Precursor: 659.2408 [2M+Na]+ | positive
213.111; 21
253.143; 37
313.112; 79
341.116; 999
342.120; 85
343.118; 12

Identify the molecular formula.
C14H18N6OS
Assigned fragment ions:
341.116 C14H18N6NaOS+
Predicted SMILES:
Cc1nnsc1C(=O)N(C)CC1CCCN1c1cccnn1
Compound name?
N,4-dimethyl-N-{[1-(pyridazin-3-yl)pyrrolidin-2-yl]methyl}-1,2,3-thiadiazole-5-carboxamide
Instrument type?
Bruker timsTOF Pro 2
Which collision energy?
20 eV
CCS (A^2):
234.4
